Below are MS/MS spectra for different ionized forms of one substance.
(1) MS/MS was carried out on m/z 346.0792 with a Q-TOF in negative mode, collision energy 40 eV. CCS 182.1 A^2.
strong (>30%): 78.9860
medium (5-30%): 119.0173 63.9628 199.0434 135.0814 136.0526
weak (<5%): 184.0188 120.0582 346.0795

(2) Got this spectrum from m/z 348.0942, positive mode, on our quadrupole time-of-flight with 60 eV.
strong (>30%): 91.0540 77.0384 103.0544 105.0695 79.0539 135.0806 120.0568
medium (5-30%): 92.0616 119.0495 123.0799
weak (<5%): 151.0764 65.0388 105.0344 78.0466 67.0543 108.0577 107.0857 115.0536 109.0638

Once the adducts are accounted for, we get 347.0865 from 346.0792 as [M-H]-; 347.0869 from 348.0942 as [M+H]+.
Question: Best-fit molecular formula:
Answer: C14H21NO5S2
Question: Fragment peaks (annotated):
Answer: from the [M-H]- precursor, 199.0434 C9H11O3S-, 135.0814 C9H11O-, 119.0173 C4H7O2S-, 78.9860 CH3O2S-, 63.9628 O2S-
Question: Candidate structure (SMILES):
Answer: COc1cc(C)c(S(=O)(=O)NCC2(S(C)(=O)=O)CC2)cc1C
Question: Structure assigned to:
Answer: N-[(1-methanesulfonylcyclopropyl)methyl]-4-methoxy-2,5-dimethylbenzene-1-sulfonamide
